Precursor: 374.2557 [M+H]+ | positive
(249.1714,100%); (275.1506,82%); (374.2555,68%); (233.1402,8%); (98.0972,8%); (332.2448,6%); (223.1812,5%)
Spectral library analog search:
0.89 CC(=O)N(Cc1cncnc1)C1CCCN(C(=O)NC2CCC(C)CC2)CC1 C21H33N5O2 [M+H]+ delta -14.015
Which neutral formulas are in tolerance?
C20H31N5O2 (+1.7 ppm), C19H35NO6 (+5.3 ppm), C15H29F2N9 (-8.0 ppm), C25H31N3 (-9.0 ppm); 20 CHNOPSFCl formulas within 10 ppm
Candidate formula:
C20H31N5O2
Peak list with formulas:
275.1506 C14H19N4O2+, 249.1714 C13H21N4O+, 233.1402 C12H17N4O+
2D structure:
C1CCN(C(=O)NCC2CCCC2)CCC1N(Cc1cncnc1)C(C)=O
What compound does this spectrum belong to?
N-(cyclopentylmethyl)-4-{N-[(pyrimidin-5-yl)methyl]acetamido}azepane-1-carboxamide
Instrument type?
Bruker timsTOF Pro 2
CE:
20 eV
Collision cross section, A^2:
195.2
